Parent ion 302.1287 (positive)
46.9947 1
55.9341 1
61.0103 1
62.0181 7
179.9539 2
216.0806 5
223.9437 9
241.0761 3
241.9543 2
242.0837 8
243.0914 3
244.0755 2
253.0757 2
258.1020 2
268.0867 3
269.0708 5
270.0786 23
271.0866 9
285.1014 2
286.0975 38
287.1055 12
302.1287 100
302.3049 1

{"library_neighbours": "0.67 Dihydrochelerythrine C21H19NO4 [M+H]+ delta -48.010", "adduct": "[M+H]+", "formula": "C19H15N3O", "fragments": "287.1055 C18H13N3O+, 286.0975 C18H12N3O+, 271.0866 C18H11N2O+, 270.0786 C18H10N2O+, 242.0837 C17H10N2+", "groups": "methoxy, nitrile, benzene ring, pyridine", "smiles": "COc1nc(N)c(C#N)c(-c2ccccc2)c1-c1ccccc1", "instrument": "Orbitrap ID-X", "collision_energy": "merged NCE 20/45/60"}
